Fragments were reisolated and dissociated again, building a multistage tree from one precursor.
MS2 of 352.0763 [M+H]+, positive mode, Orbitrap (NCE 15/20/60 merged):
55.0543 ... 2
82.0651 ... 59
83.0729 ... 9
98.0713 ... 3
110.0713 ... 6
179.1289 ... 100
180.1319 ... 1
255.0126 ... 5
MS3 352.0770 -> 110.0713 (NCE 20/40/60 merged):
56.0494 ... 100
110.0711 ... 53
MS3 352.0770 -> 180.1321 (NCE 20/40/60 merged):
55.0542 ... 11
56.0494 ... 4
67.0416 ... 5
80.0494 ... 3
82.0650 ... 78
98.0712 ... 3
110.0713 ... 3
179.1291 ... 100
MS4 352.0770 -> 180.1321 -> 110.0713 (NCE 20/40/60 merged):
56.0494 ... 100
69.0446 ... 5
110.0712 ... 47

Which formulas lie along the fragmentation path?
C14H19BrN5O+ -(C9H11BrN2O)-> C5H8N3+
- Which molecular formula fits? C14H18BrN5O
- Any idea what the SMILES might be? Cc1nnc(CN2CCC(Oc3ccncc3Br)C2)n1C
- What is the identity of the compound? 3-bromo-4-({1-[(4,5-dimethyl-4H-1,2,4-triazol-3-yl)methyl]pyrrolidin-3-yl}oxy)pyridine
